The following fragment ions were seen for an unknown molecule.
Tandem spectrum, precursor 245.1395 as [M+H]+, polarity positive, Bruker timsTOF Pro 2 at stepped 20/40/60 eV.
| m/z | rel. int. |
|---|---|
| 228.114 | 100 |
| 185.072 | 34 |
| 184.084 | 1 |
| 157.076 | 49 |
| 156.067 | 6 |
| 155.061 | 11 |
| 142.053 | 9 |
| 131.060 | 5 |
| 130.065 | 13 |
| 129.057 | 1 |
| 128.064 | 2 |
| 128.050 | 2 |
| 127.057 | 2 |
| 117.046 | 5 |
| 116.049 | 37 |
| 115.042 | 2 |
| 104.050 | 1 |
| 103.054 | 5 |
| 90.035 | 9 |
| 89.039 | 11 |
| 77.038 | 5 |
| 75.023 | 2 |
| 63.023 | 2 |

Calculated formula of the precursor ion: C13H17N4O+
Which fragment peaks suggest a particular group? 77.038 = phenyl
What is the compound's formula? C13H16N4O
RDB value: 8
Annotated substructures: amide; primary amine; benzene ring; pyrazole
Putative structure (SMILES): c1ccc(-n2ccc(C)n2)cc1C(=O)NCCN
